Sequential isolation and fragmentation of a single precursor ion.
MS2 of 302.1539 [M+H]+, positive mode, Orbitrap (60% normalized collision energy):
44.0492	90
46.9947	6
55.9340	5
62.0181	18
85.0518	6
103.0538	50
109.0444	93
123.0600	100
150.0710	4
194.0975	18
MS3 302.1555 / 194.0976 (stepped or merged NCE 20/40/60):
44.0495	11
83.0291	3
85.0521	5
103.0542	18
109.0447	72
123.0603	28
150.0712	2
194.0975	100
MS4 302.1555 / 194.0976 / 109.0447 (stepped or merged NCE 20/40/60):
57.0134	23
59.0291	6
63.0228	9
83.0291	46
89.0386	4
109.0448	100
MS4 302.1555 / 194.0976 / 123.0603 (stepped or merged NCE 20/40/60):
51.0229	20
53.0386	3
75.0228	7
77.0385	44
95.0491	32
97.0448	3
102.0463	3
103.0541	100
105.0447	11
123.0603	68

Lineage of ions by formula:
C18H21FNO2+, minus C7H8O gives C11H13FNO+, minus C4H7NO gives C7H6F+
C18H21FNO2+, minus C7H8O gives C11H13FNO+, minus C3H5NO gives C8H8F+
Question: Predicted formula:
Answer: C18H20FNO2
Question: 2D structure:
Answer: Cc1ccc(OCCNC(=O)CCc2ccccc2F)cc1
